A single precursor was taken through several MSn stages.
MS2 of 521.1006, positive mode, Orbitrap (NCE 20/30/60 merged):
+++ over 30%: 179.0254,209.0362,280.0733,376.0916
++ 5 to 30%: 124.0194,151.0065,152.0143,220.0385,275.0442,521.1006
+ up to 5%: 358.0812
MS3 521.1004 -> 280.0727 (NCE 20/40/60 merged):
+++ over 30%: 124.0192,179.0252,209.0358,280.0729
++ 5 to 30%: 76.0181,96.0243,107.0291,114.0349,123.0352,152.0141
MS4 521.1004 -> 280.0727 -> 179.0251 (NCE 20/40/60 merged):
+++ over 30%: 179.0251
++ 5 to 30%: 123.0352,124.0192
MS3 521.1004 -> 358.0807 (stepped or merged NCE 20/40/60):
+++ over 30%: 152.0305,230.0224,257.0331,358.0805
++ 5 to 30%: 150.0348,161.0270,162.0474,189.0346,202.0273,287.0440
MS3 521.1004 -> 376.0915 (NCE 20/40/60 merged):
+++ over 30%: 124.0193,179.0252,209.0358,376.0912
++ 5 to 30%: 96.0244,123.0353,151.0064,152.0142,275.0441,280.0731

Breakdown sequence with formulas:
C21H19ClF5N4O4+ -(C9H8ClF4N)-> C12H11FN3O4+
C21H19ClF5N4O4+ -(C6H5ClFN)-> C15H14F4N3O4+
{"adduct": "[M+H]+", "formula": "C21H18ClF5N4O4", "smiles": "CCn1c(CO)nn(-c2cc(OC(C)C(F)(F)F)c(C(=O)Nc3c(F)cccc3Cl)cc2F)c1=O"}
